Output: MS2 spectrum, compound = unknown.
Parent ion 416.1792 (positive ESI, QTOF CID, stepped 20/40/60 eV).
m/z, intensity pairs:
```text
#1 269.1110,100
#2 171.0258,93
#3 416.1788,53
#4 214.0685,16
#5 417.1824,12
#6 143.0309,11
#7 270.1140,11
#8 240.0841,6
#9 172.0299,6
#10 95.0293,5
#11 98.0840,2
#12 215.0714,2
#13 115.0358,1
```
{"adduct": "[M+H]+", "formula": "C22H23F2N3O3", "smiles": "O=C(c1cccc(OC(F)F)c1)N1CCN(CC(=O)N2CCc3ccccc32)CC1"}
